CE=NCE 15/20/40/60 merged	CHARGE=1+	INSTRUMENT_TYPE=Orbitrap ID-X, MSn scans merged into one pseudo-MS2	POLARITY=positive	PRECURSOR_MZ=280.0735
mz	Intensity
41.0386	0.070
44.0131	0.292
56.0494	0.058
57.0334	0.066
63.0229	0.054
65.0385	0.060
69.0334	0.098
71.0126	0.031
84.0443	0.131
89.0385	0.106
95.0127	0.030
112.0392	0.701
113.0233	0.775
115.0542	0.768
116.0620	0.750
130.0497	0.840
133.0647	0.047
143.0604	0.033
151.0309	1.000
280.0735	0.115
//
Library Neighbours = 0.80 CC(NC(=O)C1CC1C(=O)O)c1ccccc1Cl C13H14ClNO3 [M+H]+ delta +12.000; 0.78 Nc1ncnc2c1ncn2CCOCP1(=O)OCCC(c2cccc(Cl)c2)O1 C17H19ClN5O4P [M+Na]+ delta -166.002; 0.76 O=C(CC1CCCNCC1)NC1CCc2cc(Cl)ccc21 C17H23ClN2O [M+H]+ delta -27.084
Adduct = [M+H]+
Candidate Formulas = C14H14ClNO3 (0.0 ppm), C12H16ClF2NS (+0.8 ppm), C12H10FN3O4 (+2.5 ppm); 20 CHNOPSFCl formulas within 5 ppm
Formula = C14H14ClNO3
Fragments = 151.0309 C9H8Cl+, 130.0497 C5H8NO3+, 116.0620 C9H8+, 115.0542 C9H7+, 113.0233 C5H5O3+
Smiles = O=C(O)C1CC1C(=O)NC1CCc2c(Cl)cccc21
Name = 2-[(4-chloro-2,3-dihydro-1H-inden-1-yl)carbamoyl]cyclopropane-1-carboxylic acid
